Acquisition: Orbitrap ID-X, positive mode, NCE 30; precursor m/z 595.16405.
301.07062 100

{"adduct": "[M+H]+", "candidate_formulas": "C30H28FN2O8P (+0.1 ppm), C23H28FN8O6PS (-1.1 ppm), C40H22N2O4 (-2.0 ppm), C31H24FN6O4P (-2.2 ppm), C27H30O15 (-2.9 ppm); 452 CHNOPSFCl formulas within 5 ppm", "formula": "C27H30O15", "fragments": "301.07062 C16H13O6+", "name": "3'-Methoxyapiin", "smiles": "c1c(OC2OC(CO)C(O)C(O)C2OC2OCC(O)(CO)C2O)cc2oc(-c3ccc(O)c(OC)c3)cc(=O)c2c1O"}
